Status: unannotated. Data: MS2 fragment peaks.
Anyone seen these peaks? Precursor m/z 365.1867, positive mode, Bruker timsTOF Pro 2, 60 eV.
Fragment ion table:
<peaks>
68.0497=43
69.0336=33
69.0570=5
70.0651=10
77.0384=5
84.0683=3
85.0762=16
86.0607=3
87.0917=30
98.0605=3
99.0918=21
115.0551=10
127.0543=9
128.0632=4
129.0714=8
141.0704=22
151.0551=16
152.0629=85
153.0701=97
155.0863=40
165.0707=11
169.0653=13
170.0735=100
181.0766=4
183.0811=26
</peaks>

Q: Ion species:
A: [M+H]+
Q: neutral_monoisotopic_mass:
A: 364.1787
Q: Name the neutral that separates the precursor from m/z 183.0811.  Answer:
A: C9H14N2O2
Q: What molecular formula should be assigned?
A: C22H24N2O3
Q: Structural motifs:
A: amide; benzene ring; piperazine
Q: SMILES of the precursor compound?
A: O=C(COc1ccc(-c2ccccc2)cc1)N1CCN(C(=O)C2CC2)CC1
